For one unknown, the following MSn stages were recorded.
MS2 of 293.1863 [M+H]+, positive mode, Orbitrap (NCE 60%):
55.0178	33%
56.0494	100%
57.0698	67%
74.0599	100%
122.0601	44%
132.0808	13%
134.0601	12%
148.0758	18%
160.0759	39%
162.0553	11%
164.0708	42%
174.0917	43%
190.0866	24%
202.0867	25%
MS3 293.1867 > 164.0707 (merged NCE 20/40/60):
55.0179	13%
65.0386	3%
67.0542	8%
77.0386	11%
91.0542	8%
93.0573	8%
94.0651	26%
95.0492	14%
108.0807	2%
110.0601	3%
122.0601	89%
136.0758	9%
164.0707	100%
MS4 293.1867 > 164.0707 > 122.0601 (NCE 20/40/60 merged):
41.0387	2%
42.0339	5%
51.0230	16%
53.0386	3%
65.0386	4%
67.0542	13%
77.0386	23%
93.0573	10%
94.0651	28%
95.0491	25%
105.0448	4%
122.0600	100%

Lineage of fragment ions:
C16H25N2O3+ -(C7H15NO)-> C9H10NO2+ -(C2H2O)-> C7H8NO+
1. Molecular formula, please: C16H24N2O3
2. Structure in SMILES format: CC(C)(C)NCC(O)COc1cccc2c1CCC(=O)N2
3. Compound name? Carteolol
